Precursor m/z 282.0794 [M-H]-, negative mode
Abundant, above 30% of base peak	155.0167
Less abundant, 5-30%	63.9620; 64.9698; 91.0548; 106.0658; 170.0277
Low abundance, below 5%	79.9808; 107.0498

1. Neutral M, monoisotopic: 283.0878
2. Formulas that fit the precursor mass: C7H18N5O3PS (-0.4 ppm), C14H10FN5O (-0.9 ppm), C8H18ClN5O2S (-1.0 ppm), C13H17NO4S (-4.1 ppm), C11H11F2N5O2 (-5.0 ppm); 15 CHNOPSFCl formulas within 5 ppm
3. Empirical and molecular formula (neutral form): C13H17NO4S
4. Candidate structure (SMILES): c1cc(C)ccc1S(=O)(=O)N1CCCC(C(=O)O)C1
5. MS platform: Orbitrap ID-X
6. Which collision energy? NCE 60%
